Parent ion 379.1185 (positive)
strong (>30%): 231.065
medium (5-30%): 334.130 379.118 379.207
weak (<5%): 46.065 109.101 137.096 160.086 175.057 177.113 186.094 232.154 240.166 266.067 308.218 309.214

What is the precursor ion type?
[M+H]+
Formula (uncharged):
C22H18O6
Rings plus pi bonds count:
14
Into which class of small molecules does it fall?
Phenylpropanoids and polyketides > Flavonoids > Pyranoflavonoids
Which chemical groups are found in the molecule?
ketone, benzene ring
Proposed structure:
C1(c2ccc3c(c2)OCO3)CC(=O)c2c(C)cc3oc(=O)c(C)c(C)c3c2O1
Instrument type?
Orbitrap ID-X
Which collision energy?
20% (normalized)
